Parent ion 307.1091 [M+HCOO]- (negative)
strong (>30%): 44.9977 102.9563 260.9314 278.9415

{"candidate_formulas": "C17H14N2O (+1.1 ppm), C7H12F2N8O (+2.6 ppm), C14H15FN2O2 (-3.3 ppm), C9H18N4O3S (+3.6 ppm), C6H17ClF2N6O (-4.4 ppm); 8 CHNOPSFCl formulas within 5 ppm", "formula": "C17H14N2O", "smiles": "O=C(NCc1ccccc1)c1ccc2ncccc2c1", "name": "N-benzylquinoline-6-carboxamide", "instrument": "Orbitrap ID-X", "collision_energy": "20% (normalized)"}
